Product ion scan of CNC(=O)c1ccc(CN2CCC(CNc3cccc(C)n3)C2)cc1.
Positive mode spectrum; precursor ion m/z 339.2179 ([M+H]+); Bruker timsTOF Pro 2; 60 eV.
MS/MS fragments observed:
77.0388	4
90.0468	6
91.0543	6
92.0496	8
94.0648	3
107.0494	5
109.0759	2
118.0416	5
119.0733	3
120.0812	100
121.0764	7
148.0761	6
